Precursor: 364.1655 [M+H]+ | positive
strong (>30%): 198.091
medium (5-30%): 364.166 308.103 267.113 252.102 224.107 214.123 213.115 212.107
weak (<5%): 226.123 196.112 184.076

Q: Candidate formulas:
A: C21H21N3O3 (-0.2 ppm), C13H23ClFN7O2 (-1.0 ppm), C14H27ClN5O2P (-2.4 ppm), C18H22FN3O4 (-3.3 ppm), C14H18FN9O2 (+4.1 ppm); 32 CHNOPSFCl formulas within 5 ppm
Q: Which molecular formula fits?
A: C21H21N3O3
Q: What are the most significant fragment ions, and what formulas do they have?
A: 308.103 C17H14N3O3+; 267.113 C16H15N2O2+; 252.102 C16H14NO2+; 224.107 C15H14NO+; 214.123 C14H16NO+; 213.115 C14H15NO+; 212.107 C14H14NO+; 198.091 C13H12NO+
Q: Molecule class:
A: Piperazinoazepines
Q: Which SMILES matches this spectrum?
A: CC1(C)C=CN2C(=O)C3=CCCN3C(=O)C2CC12Nc1ccccc1C2=O
Q: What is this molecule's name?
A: Austamide
Q: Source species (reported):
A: Aspergillus ustus
Q: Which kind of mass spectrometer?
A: Orbitrap ID-X
Q: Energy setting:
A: NCE 45
